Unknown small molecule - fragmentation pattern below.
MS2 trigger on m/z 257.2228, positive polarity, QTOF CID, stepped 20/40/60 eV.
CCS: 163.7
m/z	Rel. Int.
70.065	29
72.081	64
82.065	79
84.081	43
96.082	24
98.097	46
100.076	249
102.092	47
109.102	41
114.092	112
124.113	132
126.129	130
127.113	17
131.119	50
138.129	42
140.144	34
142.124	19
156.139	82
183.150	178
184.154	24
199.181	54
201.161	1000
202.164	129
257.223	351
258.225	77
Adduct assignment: [M+H]+. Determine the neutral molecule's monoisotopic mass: 256.2151. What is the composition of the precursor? C14H29N2O2+. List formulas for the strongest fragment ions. 201.161 C10H21N2O2+; 183.150 C10H19N2O+; 126.129 C8H16N+; 124.113 C8H14N+; 100.076 C5H10NO+. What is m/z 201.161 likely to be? C10H21N2O2+. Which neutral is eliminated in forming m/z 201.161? C4H8. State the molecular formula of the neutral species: C14H28N2O2. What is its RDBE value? 2. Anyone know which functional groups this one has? amide; secondary amine. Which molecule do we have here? N,2,2-trimethyl-3-[(2,2,5,5-tetramethyloxolan-3-yl)amino]propanamide. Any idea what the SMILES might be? CNC(=O)C(C)(C)CNC1CC(C)(C)OC1(C)C.
